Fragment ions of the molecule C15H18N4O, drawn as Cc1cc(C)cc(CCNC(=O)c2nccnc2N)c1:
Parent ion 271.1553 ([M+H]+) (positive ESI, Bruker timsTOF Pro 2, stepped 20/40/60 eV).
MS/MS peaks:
91.055,"12"
94.040,"29"
105.070,"20"
115.055,"10"
117.070,"11"
131.086,"10"
133.102,"100"
271.156,"66"
CCS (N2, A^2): 169.9
